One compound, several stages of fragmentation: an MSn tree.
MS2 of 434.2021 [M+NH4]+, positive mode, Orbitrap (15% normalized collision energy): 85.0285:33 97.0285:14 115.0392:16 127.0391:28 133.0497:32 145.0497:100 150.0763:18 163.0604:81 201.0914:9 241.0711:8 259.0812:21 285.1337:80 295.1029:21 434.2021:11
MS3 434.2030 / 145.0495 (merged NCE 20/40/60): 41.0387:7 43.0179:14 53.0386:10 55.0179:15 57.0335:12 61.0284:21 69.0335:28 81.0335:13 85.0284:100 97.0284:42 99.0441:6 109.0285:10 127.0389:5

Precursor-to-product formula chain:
C19H32NO10+, minus C13H23NO6 gives C6H9O4+
FORMULA: C19H28O10
CLASS: Carbohydrates and carbohydrate conjugates
NP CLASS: Shikimates and Phenylpropanoids / Phenylethanoids (C6-C2) / Phenylethanoids
SMILES: OC1COC(OCC2OC(OCCc3ccccc3)C(O)C(O)C2O)C(O)C1O
NAME: 2-Phenylethyl beta-primeveroside
REPORTED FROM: Rhodiola sacra, Rhodiola chrysanthemifolia, Helichrysum arenarium and 7 more
